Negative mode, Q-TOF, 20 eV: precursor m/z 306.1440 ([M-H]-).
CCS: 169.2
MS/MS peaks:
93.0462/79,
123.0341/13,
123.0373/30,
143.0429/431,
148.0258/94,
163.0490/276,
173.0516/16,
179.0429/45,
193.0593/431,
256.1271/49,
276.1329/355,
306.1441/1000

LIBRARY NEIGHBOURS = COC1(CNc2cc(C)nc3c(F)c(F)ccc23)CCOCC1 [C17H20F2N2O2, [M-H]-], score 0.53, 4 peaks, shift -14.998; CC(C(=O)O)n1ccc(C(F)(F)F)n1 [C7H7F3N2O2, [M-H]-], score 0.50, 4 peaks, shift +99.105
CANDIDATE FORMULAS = C13H20F3N3O2 (+1.7 ppm), C10H21F4N3O3 (-2.0 ppm), C10H22ClN7O2 (-3.5 ppm), C19H18FN3 (+9.1 ppm); 20 CHNOPSFCl formulas within 10 ppm
FORMULA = C13H20F3N3O2
PRECURSOR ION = C13H19F3N3O2-
NEUTRAL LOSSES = CH2O (formaldehyde) to 276.1329
SMILES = C(=O)(Cn1cc(CCO)c(C(F)(F)F)n1)NC(C)(C)CC
